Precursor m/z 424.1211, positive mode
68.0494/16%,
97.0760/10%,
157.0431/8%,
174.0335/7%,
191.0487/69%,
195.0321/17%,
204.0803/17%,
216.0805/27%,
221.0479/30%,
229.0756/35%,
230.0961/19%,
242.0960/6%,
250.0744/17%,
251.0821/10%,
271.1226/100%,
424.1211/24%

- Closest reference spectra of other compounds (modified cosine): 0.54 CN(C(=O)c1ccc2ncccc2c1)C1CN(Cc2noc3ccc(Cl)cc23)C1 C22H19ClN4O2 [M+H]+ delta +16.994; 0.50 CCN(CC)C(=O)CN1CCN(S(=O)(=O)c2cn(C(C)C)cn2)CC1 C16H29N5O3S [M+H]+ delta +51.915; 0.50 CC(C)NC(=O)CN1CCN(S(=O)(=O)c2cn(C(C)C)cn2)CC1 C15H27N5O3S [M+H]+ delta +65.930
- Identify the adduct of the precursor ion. [M+H]+
- Which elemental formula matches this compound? C18H22ClN5O3S
- What's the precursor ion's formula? C18H23ClN5O3S+
- Main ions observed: 271.1226 C11H19N4O2S+; 229.0756 C8H13N4O2S+; 221.0479 C11H10ClN2O+
- Single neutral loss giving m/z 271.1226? C7H4ClNO
- Groups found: tertiary amine; sulfonamide; benzene ring; imidazole; aryl chloride
- Enter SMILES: CC(C)n1cnc(S(=O)(=O)N(C)C2CN(Cc3noc4ccc(Cl)cc34)C2)c1
- Which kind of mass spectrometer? Orbitrap ID-X
- Which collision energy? 30% (normalized)
